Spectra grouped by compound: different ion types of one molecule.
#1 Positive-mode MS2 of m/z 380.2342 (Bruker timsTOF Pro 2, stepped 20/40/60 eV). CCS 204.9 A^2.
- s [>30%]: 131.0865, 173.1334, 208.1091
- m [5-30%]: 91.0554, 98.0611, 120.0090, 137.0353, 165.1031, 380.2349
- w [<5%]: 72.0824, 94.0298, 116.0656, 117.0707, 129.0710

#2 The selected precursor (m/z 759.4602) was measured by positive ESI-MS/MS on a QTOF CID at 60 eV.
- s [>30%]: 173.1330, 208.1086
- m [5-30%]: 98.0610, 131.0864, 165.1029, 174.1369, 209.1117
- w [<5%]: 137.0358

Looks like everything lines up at 379.2269 from 380.2342 as [M+H]+; 379.2265 from 759.4602 as [2M+H]+ neutral.
1. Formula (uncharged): C23H29N3O2
2. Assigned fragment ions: from the [2M+H]+ precursor, 208.1086 C10H14N3O2+; 173.1330 C13H17+; 165.1029 C9H13N2O+; 131.0864 C10H11+; 98.0610 C5H8NO+
3. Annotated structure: CC(C)c1ccc2c(c1)C(NC(=O)c1c[nH]c(C(=O)N3CCCC3)c1)CCC2
4. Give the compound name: N-[(1S)-7-(propan-2-yl)-1,2,3,4-tetrahydronaphthalen-1-yl]-5-(pyrrolidine-1-carbonyl)-1H-pyrrole-3-carboxamide
